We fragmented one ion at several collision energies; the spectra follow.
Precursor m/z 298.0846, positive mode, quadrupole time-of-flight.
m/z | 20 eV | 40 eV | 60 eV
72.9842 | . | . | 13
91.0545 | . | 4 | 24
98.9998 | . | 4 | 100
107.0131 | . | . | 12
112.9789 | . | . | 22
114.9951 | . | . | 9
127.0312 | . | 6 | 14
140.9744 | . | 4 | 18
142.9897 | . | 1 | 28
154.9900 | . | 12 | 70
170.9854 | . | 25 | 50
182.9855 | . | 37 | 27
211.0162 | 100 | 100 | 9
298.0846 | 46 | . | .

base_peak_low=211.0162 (C10H8ClO3+); base_peak_high=98.9998 (C5H4Cl+)
{"adduct": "[M+H]+", "fragments": "211.0162 C10H8ClO3+; 182.9855 C8H4ClO3+; 170.9854 C7H4ClO3+; 154.9900 C7H4ClO2+; 142.9897 C6H4ClO2+; 140.9744 C6H2ClO2+; 127.0312 C7H8Cl+; 112.9789 C5H2ClO+", "formula": "C14H16ClNO4", "smiles": "C1COc2cc(C(=O)N3CCC3CO)cc(Cl)c2OC1"}
